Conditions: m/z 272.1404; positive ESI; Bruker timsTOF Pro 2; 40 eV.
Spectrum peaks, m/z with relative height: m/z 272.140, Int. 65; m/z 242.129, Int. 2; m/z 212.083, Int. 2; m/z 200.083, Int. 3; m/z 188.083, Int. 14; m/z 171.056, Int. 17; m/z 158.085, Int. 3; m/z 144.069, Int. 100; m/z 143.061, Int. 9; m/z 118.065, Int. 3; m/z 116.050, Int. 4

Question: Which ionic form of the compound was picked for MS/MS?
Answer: [M+H]+
Question: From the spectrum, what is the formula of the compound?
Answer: C15H17N3O2
Question: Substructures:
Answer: amide; benzene ring; imidazole
Question: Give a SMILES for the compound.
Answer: c1cn(-c2ccc(C(=O)NCC3CCCO3)cc2)cn1
